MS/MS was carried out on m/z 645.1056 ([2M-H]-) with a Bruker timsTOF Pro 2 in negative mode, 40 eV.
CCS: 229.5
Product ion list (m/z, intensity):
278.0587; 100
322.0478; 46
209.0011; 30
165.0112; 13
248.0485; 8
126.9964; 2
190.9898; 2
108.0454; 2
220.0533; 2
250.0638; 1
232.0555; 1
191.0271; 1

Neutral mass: 323.0561. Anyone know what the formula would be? C15H14ClNO5. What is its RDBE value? 9. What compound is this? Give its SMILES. O=C(O)C1COCCN1C(=O)C1=Cc2cc(Cl)ccc2OC1.
